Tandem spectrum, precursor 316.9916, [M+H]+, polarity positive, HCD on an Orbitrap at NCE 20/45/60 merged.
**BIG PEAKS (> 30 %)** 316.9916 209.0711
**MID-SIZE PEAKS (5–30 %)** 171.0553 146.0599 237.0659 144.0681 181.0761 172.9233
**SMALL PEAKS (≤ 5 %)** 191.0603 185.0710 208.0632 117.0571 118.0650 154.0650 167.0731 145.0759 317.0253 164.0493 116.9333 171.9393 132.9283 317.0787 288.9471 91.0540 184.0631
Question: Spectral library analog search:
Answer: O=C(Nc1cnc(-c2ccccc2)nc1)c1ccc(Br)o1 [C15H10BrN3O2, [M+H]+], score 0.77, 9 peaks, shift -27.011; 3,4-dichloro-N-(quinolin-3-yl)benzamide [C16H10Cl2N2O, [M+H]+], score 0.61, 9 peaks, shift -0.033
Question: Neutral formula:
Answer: C14H9BrN2O2
Question: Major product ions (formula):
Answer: 237.0659 C14H9N2O2+, 209.0711 C13H9N2O+, 208.0632 C13H8N2O+, 191.0603 C13H7N2+, 172.9233 C5H2BrO2+, 171.0553 C10H7N2O+, 144.0681 C9H8N2+
Question: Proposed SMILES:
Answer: Brc1ccc(C(=O)Nc2cccc3ncccc23)o1
